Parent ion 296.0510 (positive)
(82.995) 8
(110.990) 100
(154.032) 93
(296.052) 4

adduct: [M+H]+
candidate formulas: C14H14ClNO2S (+1.2 ppm), C10H4F3N7O (+2.6 ppm), C10H12F3N3S2 (+4.2 ppm); 29 CHNOPSFCl formulas within 5 ppm
formula: C14H14ClNO2S
class: Thiophene carboxylic acids and derivatives
smiles: Cc1cc(Cl)ccc1OCCNC(=O)c1cccs1
instrument: Orbitrap ID-X, MSn scans merged into one pseudo-MS2
collision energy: merged NCE 15/20/40/60
